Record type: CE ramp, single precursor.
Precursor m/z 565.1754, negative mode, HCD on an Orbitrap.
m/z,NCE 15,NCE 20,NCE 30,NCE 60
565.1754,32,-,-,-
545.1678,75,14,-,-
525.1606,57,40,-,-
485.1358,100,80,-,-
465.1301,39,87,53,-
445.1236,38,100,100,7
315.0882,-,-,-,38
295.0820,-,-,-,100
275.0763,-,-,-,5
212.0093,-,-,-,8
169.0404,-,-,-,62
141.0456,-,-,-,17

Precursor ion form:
[M-H]-
Can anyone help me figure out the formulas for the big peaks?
545.1678 C27H23F2N8OS-, 525.1606 C27H22FN8OS-, 315.0882 C13H14F3N4S-, 141.0456 C9H5N2-
Neutral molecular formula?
C27H25F3N8OS
Structure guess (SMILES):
N#Cc1cc2cc(CN3CCC(Nc4ncnc5sc(CC(F)(F)F)cc45)CC3)c(O)cc2n1Cc1cn[nH]c1
